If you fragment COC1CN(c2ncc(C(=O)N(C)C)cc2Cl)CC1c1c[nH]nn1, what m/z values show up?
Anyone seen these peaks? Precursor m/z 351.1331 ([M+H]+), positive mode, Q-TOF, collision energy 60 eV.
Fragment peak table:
Abundant [30-100%]:
72.044 [C3H6NO+],80.050 [C5H6N+],82.065 [C5H8N+],92.050,107.061,111.996 [C5H3ClN+],152.015,153.022 [C7H6ClN2+],155.061,156.066,224.058
Less abundant [5-30%]:
67.042 [C4H5N+],97.053,151.007 [C7H4ClN2+],155.002 [C6H4ClN2O+],181.017 [C8H6ClN2O+]
CCS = 183.3
